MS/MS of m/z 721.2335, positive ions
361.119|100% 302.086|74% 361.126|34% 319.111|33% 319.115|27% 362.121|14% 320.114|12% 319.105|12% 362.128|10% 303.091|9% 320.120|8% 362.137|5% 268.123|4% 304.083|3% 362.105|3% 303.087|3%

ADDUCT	[2M+H]+
FORMULA	C18H20N2O4S
SMILES	CCS(=O)(=O)c1ccc(NC(=O)c2ccc(CNC(C)=O)cc2)cc1
INSTRUMENT	Bruker timsTOF Pro 2
COLLISION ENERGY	40 eV
